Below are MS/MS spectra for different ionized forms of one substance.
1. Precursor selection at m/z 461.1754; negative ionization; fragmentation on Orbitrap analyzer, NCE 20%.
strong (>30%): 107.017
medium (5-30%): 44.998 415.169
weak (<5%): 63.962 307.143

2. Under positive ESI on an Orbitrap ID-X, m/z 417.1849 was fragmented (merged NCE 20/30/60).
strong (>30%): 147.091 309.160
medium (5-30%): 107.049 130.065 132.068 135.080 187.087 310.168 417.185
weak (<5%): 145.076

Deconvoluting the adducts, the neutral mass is 416.1772 from 461.1754 as [M+HCOO]-; 416.1776 from 417.1849 as [M+H]+.
{"formula": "C22H28N2O4S", "fragments": "from the [M+HCOO]- precursor, 415.169 C22H27N2O4S-, 107.017 C3H7O2S-, 63.962 O2S-", "smiles": "CCCS(=O)(=O)N1CCCc2cc(NC(=O)Cc3ccc(OCC)cc3)ccc21"}
